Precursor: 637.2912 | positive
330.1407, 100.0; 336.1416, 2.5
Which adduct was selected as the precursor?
[2M+Na]+
Molecular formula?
C13H20F3N3O2
Which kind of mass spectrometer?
Bruker timsTOF Pro 2
Collision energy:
40 eV
CCS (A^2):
244.6
